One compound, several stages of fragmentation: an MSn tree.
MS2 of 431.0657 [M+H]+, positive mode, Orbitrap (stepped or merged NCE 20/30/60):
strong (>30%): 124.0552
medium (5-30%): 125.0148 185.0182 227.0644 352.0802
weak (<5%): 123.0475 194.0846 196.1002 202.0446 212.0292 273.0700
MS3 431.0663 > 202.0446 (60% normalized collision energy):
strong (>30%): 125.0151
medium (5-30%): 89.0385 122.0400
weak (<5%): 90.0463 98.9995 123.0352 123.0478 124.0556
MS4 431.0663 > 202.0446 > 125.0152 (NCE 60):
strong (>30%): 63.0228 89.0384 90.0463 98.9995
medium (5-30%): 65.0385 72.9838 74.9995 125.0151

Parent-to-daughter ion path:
C18H21ClFN2O3S2+ -(C9H8FNO3S)-> C9H13ClNS+ -(C2H7NS)-> C7H6Cl+
Question: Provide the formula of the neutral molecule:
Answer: C18H20ClFN2O3S2
Question: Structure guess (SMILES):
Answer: CS(=O)(=O)N(CC(=O)NCCSCc1cccc(Cl)c1)c1ccc(F)cc1
Question: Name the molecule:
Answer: N-{2-[(3-chlorobenzyl)sulfanyl]ethyl}-2-[4-fluoro(methylsulfonyl)anilino]acetamide
